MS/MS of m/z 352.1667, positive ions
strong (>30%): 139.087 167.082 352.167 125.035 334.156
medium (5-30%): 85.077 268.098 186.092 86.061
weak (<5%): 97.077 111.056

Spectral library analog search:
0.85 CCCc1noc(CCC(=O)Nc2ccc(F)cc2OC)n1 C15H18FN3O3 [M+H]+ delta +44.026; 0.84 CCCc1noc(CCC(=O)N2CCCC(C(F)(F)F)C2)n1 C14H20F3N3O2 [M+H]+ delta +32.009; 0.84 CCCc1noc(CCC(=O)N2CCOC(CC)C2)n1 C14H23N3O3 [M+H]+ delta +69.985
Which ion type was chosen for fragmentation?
[M+H]+
What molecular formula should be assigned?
C20H21N3O3
Please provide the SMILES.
CCCc1noc(CCC(=O)Nc2ccc(Oc3ccccc3)cc2)n1
Instrument:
Bruker timsTOF Pro 2
CE:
20 eV
